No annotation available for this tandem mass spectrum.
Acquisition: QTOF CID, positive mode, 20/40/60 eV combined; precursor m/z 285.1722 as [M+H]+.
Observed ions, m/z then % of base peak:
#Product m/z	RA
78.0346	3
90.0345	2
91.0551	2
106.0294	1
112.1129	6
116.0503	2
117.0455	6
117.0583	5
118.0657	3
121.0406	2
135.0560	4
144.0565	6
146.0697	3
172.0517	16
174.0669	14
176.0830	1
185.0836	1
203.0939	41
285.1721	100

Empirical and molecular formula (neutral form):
C16H20N4O
Assigned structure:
CN(C(=O)c1ccc(-n2cccn2)nc1)C1CCCCC1
